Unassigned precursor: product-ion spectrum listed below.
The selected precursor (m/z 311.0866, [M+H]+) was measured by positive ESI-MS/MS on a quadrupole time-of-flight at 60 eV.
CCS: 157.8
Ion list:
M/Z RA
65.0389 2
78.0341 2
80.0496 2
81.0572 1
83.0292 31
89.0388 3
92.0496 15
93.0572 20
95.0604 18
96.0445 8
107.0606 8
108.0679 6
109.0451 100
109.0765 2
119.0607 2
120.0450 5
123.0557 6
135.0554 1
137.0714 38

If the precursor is [M+H]+, then M = 311.0866 - 1.0073 = 310.0793 Da.
Accurate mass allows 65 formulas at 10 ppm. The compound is C14H15FN2O3S (+1.9 ppm, 8 rings plus double bonds).
Explained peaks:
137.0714 C7H9N2O+, loss of C7H7FO2S
109.0451 C7H6F+, loss of C7H10N2O3S; fluorobenzyl
108.0679 C6H8N2+, loss of C8H8FO3S
107.0606 C6H7N2+, loss of C8H9FO3S
95.0604 C5H7N2+, loss of C9H9FO3S
93.0572 C6H7N+, loss of C8H9FNO3S
92.0496 C6H6N+, loss of C8H10FNO3S
Which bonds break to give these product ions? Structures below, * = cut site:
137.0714 *Nc1nc(C)ccc1OC
109.0451 *Cc1cccc(F)c1
108.0679 *Nc1nc(C)ccc1*
107.0606 *Nc1nc(C)ccc1*
In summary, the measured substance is COc1ccc(C)nc1NS(=O)(=O)Cc1cccc(F)c1, of composition C14H15FN2O3S.
